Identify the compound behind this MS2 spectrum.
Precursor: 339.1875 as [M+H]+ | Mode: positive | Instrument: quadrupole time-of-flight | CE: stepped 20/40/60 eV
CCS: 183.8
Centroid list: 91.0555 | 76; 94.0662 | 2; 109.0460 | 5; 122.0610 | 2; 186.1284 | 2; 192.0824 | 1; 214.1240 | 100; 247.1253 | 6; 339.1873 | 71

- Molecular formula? C21H23FN2O
- Assigned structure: O=C(NCc1cccc(F)c1)C1C2CC1CN(Cc1ccccc1)C2
